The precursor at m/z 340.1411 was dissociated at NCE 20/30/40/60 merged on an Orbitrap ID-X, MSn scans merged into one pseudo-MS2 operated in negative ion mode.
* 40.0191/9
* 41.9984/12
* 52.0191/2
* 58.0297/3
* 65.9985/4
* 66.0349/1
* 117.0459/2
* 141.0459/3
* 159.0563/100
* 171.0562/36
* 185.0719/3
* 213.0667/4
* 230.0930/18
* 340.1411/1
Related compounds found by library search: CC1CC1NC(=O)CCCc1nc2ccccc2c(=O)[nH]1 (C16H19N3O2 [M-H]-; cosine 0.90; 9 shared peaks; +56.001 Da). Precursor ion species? [M-H]-. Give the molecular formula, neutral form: C17H19N5O3. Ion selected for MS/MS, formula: C17H18N5O3-. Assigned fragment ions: 230.0930 C12H12N3O2-, 213.0667 C12H9N2O2-, 185.0719 C11H9N2O-, 171.0562 C10H7N2O-, 159.0563 C9H7N2O-, 65.9985 C3NO-, 41.9984 CNO-, 40.0191 C2H2N-. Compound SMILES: Cc1noc(CCNC(=O)CCCc2nc(=O)c3ccccc3[nH]2)n1.
